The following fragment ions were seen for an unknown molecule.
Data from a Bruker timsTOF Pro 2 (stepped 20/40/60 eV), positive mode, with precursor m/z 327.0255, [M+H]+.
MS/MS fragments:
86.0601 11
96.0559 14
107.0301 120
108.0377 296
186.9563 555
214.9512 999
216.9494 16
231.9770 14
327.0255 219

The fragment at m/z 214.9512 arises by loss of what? C4H8N4. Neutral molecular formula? C12H12BrFN4O. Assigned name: 3-bromo-5-fluoro-2-methyl-N-[(1-methyl-1H-1,2,3-triazol-4-yl)methyl]benzamide. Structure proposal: Cc1c(Br)cc(F)cc1C(=O)NCc1cn(C)nn1.
